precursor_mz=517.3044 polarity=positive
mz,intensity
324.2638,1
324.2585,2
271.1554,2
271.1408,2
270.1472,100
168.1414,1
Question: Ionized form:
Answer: [2M+Na]+
Question: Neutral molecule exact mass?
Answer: 247.1572
Question: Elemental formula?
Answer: C15H21NO2
Question: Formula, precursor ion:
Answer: C30H42N2NaO4+
Question: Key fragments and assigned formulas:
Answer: 270.1472 C15H21NNaO2+
Question: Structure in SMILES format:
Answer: C1C(C)OCCC1C(=O)Nc1ccc(C)c(C)c1
Question: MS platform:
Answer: Bruker timsTOF Pro 2
Question: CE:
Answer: 20 eV
Question: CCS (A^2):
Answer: 226.3
